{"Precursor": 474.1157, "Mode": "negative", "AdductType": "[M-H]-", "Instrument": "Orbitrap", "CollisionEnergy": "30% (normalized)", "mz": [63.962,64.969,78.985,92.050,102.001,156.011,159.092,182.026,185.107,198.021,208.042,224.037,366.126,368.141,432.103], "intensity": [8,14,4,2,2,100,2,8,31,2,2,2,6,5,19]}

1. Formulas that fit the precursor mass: C17H23ClF5N5OS (-0.5 ppm), C10H23ClF4N9O4P (-1.2 ppm), C22H25N3O5S2 (-1.2 ppm), C16H22ClF4N5O5 (-3.3 ppm); 172 CHNOPSFCl formulas within 5 ppm
2. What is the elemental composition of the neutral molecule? C22H25N3O5S2
3. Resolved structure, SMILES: CC(=O)Nc1ccc(S(=O)(=O)C2CS(=O)(=O)CC2NCCc2c[nH]c3ccccc23)cc1
